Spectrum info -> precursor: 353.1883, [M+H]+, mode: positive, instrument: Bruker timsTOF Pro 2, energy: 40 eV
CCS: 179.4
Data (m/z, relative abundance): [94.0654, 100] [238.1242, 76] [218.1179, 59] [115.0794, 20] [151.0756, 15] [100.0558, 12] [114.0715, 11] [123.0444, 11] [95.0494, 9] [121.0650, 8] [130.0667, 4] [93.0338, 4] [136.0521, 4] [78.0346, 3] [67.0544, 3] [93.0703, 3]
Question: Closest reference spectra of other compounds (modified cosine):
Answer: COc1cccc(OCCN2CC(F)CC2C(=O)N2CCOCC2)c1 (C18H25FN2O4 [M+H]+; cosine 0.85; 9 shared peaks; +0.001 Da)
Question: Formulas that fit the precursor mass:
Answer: C18H25FN2O4 (+3.4 ppm), C14H30ClN4O2P (+4.4 ppm), C9H24F4N8S (+8.4 ppm); 47 CHNOPSFCl formulas within 10 ppm
Question: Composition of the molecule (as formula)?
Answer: C18H25FN2O4
Question: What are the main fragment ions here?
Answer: 238.1242 C13H17FNO2+; 218.1179 C13H16NO2+; 151.0756 C9H11O2+; 123.0444 C7H7O2+; 115.0794 C6H10FN+; 114.0715 C6H9FN+; 100.0558 C5H7FN+; 94.0654 C6H8N+
Question: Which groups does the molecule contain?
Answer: amide; methoxy; tertiary amine; benzene ring; morpholine; pyrrolidine
Question: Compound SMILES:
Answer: COc1ccccc1OCCN1CC(F)CC1C(=O)N1CCOCC1
